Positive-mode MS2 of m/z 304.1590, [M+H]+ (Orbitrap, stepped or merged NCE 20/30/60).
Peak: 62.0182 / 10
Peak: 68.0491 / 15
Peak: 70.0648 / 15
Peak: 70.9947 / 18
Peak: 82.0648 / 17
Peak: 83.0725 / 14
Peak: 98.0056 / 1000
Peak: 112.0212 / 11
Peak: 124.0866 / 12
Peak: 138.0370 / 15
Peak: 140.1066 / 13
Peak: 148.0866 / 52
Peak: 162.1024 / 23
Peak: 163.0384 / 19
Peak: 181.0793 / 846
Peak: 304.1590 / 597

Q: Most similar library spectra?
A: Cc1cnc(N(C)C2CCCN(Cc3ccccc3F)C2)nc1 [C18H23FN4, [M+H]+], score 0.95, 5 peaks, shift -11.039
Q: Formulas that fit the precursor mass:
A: C15H21N5S (-0.1 ppm), C16H27Cl2N (-1.1 ppm), C13H23FN3O2P (+1.8 ppm), C14H25NO4S (+4.3 ppm); 11 CHNOPSFCl formulas within 5 ppm
Q: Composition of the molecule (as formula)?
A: C15H21N5S
Q: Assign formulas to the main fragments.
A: 181.0793 C9H13N2S+, 148.0866 C8H10N3+, 98.0056 C4H4NS+
Q: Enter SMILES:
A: Cc1cnc(N(C)C2CCCN(Cc3cncs3)C2)nc1
